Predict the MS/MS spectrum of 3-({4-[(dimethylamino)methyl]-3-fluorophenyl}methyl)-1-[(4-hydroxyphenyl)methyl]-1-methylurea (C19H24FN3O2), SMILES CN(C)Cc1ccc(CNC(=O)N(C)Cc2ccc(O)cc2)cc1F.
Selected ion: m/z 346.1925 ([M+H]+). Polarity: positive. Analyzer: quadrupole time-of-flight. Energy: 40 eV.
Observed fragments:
strong (>30%): 107.050 [C7H7O+] 138.072 [C8H9FN+] 109.045 [C7H6F+]
medium (5-30%): 195.094 [C10H12FN2O+] 118.066 [C8H8N+] 164.051 [C9H7FNO+]
weak (<5%): 111.061 [C7H8F+] 77.039 [C6H5+] 137.063 [C8H8FN+] 91.055
